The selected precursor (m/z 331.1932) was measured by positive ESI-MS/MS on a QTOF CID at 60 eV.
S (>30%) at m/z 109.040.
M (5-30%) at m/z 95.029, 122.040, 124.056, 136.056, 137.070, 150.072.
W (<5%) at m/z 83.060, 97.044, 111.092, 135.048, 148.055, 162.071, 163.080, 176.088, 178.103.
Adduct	[M+H]+
Formula	C18H23FN4O
Smiles	CCn1nc(C)cc1C(=O)NC1CCN(c2cccc(F)c2)CC1
